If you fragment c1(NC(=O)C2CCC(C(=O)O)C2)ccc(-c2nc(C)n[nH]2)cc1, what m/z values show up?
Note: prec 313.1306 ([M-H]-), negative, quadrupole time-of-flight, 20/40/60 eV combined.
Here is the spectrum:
**DOMINANT** 173.084 [C9H9N4-], 269.141 [C15H17N4O-], 313.131 [C16H17N4O3-]
**INTERMEDIATE** 104.050 [C7H6N-], 118.066 [C8H8N-], 131.049 [C9H7O-], 172.075 [C11H10NO-]
**MINOR** 117.045, 145.077
